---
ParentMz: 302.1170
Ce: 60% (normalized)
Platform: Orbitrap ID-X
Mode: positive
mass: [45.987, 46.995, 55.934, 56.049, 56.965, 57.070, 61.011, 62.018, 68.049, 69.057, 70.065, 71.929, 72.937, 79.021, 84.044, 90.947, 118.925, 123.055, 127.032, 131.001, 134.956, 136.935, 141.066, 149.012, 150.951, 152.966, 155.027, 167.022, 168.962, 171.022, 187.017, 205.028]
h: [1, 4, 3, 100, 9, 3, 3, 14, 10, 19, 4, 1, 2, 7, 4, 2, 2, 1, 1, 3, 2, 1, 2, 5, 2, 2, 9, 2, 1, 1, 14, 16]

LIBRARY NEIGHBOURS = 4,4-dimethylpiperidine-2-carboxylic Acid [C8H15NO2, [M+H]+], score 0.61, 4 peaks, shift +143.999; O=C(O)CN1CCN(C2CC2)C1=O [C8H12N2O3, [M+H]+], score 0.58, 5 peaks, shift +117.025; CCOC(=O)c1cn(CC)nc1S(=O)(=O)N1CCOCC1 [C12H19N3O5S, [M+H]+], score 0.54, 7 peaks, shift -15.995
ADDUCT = [M+H]+
NEUTRAL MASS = 301.1096
CANDIDATE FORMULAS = C12H19N3O4S (+0.3 ppm), C10H13F2N7O2 (-0.5 ppm), C20H15NO2 (-1.8 ppm), C11H17FN5O2P (-2.2 ppm), C13H15N7S (-4.1 ppm); 20 CHNOPSFCl formulas within 5 ppm
FORMULA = C12H19N3O4S
FRAGMENTS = 205.028 C6H9N2O4S+, 187.017 C6H7N2O3S+, 70.065 C4H8N+, 69.057 C4H7N+, 68.049 C4H6N+, 57.070 C4H9+, 56.049 C3H6N+
GROUPS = ester, sulfonamide, pyrrolidine, pyrazole
SMILES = CCOC(=O)c1c(S(=O)(=O)N2CCCC2)nn(C)c1C
